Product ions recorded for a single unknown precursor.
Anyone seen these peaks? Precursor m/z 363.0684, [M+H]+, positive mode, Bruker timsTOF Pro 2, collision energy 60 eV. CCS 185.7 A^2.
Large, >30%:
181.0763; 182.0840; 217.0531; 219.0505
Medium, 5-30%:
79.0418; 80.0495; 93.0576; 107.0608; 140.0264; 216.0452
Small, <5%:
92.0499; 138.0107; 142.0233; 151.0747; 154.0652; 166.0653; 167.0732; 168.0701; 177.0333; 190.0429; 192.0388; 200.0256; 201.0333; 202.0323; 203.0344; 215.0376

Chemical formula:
C16H15ClN4O2S
Putative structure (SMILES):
c1ccncc1CN(c1ccc(Cl)cc1)S(=O)(=O)c1cnn(C)c1
